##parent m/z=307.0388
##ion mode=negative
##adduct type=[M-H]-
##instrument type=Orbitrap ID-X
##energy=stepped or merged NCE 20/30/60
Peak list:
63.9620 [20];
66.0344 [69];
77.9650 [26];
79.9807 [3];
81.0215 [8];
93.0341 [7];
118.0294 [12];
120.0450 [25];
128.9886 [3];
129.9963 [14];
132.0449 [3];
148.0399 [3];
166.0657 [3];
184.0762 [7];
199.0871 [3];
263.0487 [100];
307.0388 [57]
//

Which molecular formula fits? C13H12N2O5S. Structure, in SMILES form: O=C(O)c1cc(S(=O)(=O)NC2COc3ccccc32)c[nH]1.
